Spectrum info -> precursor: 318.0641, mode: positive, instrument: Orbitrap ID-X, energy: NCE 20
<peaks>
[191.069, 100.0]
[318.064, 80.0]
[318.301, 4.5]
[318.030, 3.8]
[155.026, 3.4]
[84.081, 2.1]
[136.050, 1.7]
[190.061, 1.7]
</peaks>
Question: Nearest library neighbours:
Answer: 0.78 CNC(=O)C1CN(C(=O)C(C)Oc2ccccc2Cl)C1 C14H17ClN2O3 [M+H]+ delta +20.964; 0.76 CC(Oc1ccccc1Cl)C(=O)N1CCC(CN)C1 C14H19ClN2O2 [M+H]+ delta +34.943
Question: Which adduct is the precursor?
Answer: [M+H]+
Question: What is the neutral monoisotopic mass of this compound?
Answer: 317.0567
Question: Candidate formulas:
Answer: C15H12ClN3O3 (+0.3 ppm), C9H13F2NO9 (+3.1 ppm), C9H12F4N3O3P (+5.0 ppm); 32 CHNOPSFCl formulas within 5 ppm
Question: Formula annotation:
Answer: C15H12ClN3O3
Question: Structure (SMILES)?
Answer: CC(Oc1cccc(Cl)c1)c1nc(-c2ccc(=O)[nH]c2)no1
